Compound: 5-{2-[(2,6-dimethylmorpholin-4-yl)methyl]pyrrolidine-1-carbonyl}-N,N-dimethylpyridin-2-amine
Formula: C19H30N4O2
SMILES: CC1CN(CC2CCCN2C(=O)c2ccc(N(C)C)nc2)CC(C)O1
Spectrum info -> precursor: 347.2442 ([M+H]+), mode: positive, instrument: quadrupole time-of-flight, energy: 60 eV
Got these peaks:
strong (>30%): 149.0716 [C8H9N2O+]
medium (5-30%): 232.1454 [C13H18N3O+] 121.0765 [C7H9N2+] 94.0656 [C6H8N+]
weak (<5%): 106.0531 [C6H6N2+] 93.0575 [C6H7N+] 92.0499 [C6H6N+] 80.0501 [C5H6N+] 79.0420 [C5H5N+]
